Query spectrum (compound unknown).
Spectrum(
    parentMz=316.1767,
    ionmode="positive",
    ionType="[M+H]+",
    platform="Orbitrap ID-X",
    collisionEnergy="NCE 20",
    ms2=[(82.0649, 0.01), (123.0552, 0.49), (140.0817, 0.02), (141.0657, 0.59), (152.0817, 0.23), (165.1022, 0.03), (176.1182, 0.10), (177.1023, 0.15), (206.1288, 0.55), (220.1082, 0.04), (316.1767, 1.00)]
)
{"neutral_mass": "315.1695", "formula": "C16H21N5O2", "rdbe": "9", "groups": "amide, pyrrolidine, pyrazole", "smiles": "Cc1ccc(OCC2CCN(C(=O)c3cc(C)nn3C)C2)nn1"}
